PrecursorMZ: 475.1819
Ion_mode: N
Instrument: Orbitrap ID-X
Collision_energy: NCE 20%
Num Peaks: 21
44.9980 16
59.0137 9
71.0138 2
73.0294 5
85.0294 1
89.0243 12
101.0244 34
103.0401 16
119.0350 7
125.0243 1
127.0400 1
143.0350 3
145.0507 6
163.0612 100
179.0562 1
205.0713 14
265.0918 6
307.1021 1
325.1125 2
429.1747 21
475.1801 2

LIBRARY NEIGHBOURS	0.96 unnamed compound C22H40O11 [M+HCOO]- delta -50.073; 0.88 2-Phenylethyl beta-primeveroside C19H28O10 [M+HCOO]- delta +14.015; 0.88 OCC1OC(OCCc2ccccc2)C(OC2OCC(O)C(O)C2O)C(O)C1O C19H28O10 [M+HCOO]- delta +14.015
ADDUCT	[M+HCOO]-
FORMULA	C20H30O10
CLASS	Carbohydrates and carbohydrate conjugates
SMILES	C1(O)C(C)OC(OCC2OC(OCCc3ccccc3)C(O)C(O)C2O)C(O)C1O
NAME	2-Phenylethyl D-rutinoside
REPORTED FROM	Atractylodes lancea, Atractylodes japonica
